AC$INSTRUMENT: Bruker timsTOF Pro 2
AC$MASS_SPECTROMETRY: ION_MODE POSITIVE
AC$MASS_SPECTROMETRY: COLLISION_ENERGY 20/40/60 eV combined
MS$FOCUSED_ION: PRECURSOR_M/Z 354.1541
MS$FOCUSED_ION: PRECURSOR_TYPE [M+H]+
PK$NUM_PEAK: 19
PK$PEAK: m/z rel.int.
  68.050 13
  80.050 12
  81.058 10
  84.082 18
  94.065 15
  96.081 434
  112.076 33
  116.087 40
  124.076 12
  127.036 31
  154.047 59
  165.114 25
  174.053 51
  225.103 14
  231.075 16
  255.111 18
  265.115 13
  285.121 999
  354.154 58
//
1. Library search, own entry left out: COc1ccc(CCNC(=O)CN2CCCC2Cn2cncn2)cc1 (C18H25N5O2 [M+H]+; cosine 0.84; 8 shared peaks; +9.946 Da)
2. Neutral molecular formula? C16H18F3N5O
3. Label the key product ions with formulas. 285.121 C14H16F3N2O+; 174.053 C8H7F3N+; 112.076 C6H10NO+; 96.081 C6H10N+
4. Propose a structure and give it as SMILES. O=C(CN1CCCC(n2ccnn2)C1)Nc1ccccc1C(F)(F)F
5. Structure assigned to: 2-[3-(1H-1,2,3-triazol-1-yl)piperidin-1-yl]-N-[2-(trifluoromethyl)phenyl]acetamide
